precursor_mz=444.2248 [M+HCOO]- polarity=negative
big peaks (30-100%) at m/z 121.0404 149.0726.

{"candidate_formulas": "C13H33N7O5S (+0.5 ppm), C21H29N5O3 (-1.1 ppm), C15H34ClN5O5 (+4.4 ppm), C20H34ClN3O3 (-5.7 ppm), C21H29F4N3 (-7.9 ppm); 53 CHNOPSFCl formulas within 10 ppm", "formula": "C21H29N5O3", "groups": "amide, lactam, tertiary amine, pyridine, piperazine", "smiles": "O=C(NC1CCC(N2CCN3C(=O)CCC3C2)C1)c1cc(O)nc2c1CCCN2", "instrument": "Bruker timsTOF Pro 2", "collision_energy": "60 eV", "ccs": "221.3"}
